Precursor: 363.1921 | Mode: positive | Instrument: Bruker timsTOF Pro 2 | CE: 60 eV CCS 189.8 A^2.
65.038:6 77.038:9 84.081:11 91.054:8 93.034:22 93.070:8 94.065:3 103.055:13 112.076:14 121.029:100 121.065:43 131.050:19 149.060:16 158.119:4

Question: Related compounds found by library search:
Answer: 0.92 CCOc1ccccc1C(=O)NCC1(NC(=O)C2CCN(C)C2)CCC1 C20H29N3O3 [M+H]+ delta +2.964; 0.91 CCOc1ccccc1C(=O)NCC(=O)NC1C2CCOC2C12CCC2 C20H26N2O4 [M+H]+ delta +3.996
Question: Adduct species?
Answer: [M+H]+
Question: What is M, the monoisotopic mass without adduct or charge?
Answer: 362.1842
Question: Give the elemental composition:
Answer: C19H26N2O5
Question: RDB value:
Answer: 8
Question: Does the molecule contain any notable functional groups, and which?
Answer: ester, amide, benzene ring, piperidine
Question: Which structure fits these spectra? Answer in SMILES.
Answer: CCOC(=O)C1CCN(C(=O)CNC(=O)c2ccccc2OCC)CC1
